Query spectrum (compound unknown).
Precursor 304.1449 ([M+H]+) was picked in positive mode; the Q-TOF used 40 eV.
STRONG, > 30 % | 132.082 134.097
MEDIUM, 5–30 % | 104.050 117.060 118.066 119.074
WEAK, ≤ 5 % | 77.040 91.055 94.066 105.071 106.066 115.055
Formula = C19H17N3O
Smiles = CN(CCn1cc(C#N)c(=O)c2ccccc21)c1ccccc1
